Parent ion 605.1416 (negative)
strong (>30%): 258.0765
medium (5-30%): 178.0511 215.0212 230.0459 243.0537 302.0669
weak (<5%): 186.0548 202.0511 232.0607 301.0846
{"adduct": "[2M-H]-", "neutral_mass": "303.0743", "formula": "C15H13NO6", "fragments": "302.0669 C15H12NO6-, 258.0765 C14H12NO4-, 230.0459 C12H8NO4-, 202.0511 C11H8NO3-, 178.0511 C9H8NO3-", "rdbe": "10", "smiles": "O=C(NCc1ccc(C(=O)O)o1)c1ccc2c(c1)OCCO2", "instrument": "Bruker timsTOF Pro 2", "collision_energy": "40 eV", "ccs": "248.0"}
